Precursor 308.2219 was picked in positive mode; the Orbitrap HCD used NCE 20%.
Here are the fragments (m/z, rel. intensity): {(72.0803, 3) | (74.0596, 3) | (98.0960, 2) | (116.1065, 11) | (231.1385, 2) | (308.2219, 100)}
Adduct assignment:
[M+H]+
How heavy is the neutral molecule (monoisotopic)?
307.2147
What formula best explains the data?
C18H29NO3
Can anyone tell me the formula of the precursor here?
C18H30NO3+
Fragment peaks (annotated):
116.1065 C6H14NO+, 74.0596 C3H8NO+, 72.0803 C4H10N+
Q: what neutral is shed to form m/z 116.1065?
C12H16O2
Structure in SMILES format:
CC(C)NCC(O)COc1ccc(CCOCC2CC2)cc1
Compound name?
Levobetaxolol
